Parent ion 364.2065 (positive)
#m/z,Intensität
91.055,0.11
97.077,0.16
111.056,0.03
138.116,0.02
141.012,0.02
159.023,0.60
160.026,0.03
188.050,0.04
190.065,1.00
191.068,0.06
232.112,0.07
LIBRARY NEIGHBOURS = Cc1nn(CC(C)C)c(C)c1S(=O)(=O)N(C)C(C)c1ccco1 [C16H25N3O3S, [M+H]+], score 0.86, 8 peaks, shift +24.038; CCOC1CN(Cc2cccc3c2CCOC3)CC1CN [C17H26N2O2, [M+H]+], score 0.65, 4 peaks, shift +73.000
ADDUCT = [M+H]+
FORMULA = C19H29N3O2S
PRECURSOR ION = C19H30N3O2S+
DIAGNOSTIC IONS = 91.055 = benzyl/tropylium
GROUPS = sulfonamide, benzene ring, pyrazole
SMILES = Cc1nn(C(C)C)c(C)c1S(=O)(=O)N(C)C(c1ccccc1)C(C)C
NAME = N,3,5-trimethyl-N-(2-methyl-1-phenylpropyl)-1-(propan-2-yl)-1H-pyrazole-4-sulfonamide
INSTRUMENT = Bruker timsTOF Pro 2
COLLISION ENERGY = 40 eV
CCS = 181.9
